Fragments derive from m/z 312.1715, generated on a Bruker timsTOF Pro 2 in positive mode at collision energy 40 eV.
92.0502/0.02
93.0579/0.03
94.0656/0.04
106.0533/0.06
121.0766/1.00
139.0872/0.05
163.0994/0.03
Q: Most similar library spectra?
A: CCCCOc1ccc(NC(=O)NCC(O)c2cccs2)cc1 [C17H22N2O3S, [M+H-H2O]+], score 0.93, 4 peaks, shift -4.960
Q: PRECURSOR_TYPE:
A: [M+H]+
Q: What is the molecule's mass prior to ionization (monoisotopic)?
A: 311.1634
Q: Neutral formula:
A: C18H21N3O2
Q: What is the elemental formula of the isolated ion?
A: C18H22N3O2+
Q: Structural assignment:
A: Cc1ccc2c(c1)OC(C)CN2C(=O)c1cc(N(C)C)ccn1
